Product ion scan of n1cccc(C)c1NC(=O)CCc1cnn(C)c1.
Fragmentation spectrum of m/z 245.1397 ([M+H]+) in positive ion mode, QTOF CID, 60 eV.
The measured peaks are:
{65.040:2; 92.050:100; 95.061:64; 109.077:30}
CCS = 151.0
